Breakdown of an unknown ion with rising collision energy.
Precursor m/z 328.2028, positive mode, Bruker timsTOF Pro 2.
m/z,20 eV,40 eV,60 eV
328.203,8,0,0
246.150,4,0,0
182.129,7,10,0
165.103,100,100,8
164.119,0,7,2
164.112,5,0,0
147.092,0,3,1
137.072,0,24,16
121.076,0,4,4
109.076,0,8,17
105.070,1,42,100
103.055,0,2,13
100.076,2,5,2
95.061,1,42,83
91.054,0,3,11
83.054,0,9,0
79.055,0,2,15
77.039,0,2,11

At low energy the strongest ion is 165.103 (C9H13N2O+), but at high energy 105.070 (C8H9+) outgrows it.
Q: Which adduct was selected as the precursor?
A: [M+H]+
Q: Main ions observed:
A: 165.103 C9H13N2O+, 137.072 C7H9N2O+, 109.076 C6H9N2+, 105.070 C8H9+, 103.055 C8H7+, 95.061 C5H7N2+, 91.054 C7H7+, 79.055 C6H7+
Q: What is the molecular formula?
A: C19H25N3O2
Q: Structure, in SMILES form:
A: CC(CC(=O)NC1CCCOC1c1cnn(C)c1)c1ccccc1
